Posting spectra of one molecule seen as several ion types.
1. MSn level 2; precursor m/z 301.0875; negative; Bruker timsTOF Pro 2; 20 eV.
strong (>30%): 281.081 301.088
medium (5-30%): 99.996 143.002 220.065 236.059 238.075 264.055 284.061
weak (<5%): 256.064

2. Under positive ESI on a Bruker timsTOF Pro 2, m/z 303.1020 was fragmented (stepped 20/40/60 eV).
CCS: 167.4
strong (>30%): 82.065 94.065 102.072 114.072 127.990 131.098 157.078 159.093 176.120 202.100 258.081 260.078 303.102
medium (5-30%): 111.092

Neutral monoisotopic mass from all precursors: 302.0948 from 301.0875 as [M-H]-, 302.0947 from 303.1020 as [M+H]+.
{"formula": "C12H16ClFN4O2", "fragments": "from the [M-H]- precursor, 284.061 C12H12ClFN3O2-, 281.081 C12H14ClN4O2-, 238.075 C11H13ClN3O-, 143.002 C5H4ClN2O-, 99.996 C4H3ClN-", "smiles": "c1[nH]c(C(=O)NCC2CC(F)CN2CC(N)=O)cc1Cl", "name": "N-{[(2S,4S)-1-(carbamoylmethyl)-4-fluoropyrrolidin-2-yl]methyl}-4-chloro-1H-pyrrole-2-carboxamide"}
